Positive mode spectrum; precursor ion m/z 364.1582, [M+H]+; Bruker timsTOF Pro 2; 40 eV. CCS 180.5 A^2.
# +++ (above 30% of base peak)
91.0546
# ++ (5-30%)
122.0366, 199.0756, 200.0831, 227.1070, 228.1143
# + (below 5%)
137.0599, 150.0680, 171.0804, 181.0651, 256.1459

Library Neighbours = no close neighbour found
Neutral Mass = 363.1504
Formula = C19H25NO4S
Fragments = 91.0546 C7H7+
Smiles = CCOc1ccc(OCC)c(S(=O)(=O)N(CC)Cc2ccccc2)c1
